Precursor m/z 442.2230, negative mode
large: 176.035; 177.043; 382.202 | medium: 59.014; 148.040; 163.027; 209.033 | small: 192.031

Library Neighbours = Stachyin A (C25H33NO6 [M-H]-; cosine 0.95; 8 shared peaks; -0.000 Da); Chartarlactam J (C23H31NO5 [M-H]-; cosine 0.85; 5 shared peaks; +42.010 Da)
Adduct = [M-H]-
Formula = C25H33NO6
Fragments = 382.202 C23H28NO4-; 177.043 C9H7NO3-; 176.035 C9H6NO3-; 163.027 C8H5NO3-; 148.040 C8H6NO2-; 59.014 C2H3O2-
Class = Isoindoles and derivatives / Isoindoles
Smiles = CC(=O)OC1C(O)CC2(C)C(CCC(C)C23Cc2c(O)cc4c(c2O3)CNC4=O)C1(C)C
Name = Chartarlactam K
Reported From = Stachybotrys chartarum
Instrument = Orbitrap ID-X
Collision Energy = NCE 60
